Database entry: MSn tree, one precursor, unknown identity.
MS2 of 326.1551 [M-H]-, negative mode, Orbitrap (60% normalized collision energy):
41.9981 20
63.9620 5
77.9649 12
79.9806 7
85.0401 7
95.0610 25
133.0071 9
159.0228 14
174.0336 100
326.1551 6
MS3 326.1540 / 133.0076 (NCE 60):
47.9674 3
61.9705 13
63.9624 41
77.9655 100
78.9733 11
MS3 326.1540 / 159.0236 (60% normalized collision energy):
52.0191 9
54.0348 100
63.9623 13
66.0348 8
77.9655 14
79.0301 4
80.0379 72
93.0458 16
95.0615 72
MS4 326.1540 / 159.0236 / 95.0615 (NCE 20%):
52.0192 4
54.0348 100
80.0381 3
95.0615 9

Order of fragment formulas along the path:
C15H24N3O3S-, minus C10H17NO gives C5H7N2O2S-, minus O2S gives C5H7N2-
FORMULA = C15H25N3O3S
SMILES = Cc1nn(C)cc1S(=O)(=O)NC(=O)CC1CCC(C)(C)CC1
